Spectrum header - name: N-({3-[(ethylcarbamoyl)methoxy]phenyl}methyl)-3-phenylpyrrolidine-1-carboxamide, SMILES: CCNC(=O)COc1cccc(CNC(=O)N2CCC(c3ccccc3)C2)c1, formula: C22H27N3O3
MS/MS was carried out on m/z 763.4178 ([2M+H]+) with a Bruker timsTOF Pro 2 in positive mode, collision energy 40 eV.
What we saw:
131.087:2[C10H11+] 148.113:12[C10H14N+] 174.092:8[C11H12NO+] 189.104:2[C11H13N2O+] 192.103:14[C11H14NO2+] 339.208:9 382.213:100[C22H28N3O3+]
